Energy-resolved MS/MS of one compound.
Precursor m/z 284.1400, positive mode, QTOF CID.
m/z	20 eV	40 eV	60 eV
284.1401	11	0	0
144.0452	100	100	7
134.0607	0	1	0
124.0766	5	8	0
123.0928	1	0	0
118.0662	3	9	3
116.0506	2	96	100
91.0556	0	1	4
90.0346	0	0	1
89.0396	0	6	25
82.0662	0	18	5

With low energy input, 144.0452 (C9H6NO+) is the prominent product ion; with high energy input, 116.0506 (C8H6N+) is.
1. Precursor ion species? [M+H]+
2. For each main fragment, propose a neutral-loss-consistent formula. 144.0452 C9H6NO+, 116.0506 C8H6N+, 82.0662 C5H8N+
3. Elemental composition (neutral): C16H17N3O2
4. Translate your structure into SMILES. Cc1noc(C)c1CCNC(=O)c1cccc2[nH]ccc12
